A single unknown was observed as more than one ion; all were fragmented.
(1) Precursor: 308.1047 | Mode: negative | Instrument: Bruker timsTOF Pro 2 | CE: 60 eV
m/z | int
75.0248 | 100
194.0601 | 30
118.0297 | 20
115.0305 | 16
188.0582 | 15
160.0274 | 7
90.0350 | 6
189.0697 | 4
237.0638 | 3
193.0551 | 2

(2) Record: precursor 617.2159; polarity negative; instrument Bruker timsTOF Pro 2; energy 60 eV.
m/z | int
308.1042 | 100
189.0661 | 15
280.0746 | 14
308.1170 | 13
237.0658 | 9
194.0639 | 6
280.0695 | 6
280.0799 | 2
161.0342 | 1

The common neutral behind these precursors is 309.1120 from 308.1047 as [M-H]-, 309.1116 from 617.2159 as [2M-H]-.
Empirical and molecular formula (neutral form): C17H15N3O3
Assign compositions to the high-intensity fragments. from the [M-H]- precursor, 188.0582 C10H8N2O2-, 160.0274 C8H4N2O2-, 118.0297 C7H4NO-, 115.0305 C7H3N2-, 75.0248 C6H3-
Structure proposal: CCn1c(=O)[nH]c2cc(C(=O)Nc3ccccc3)ccc2c1=O
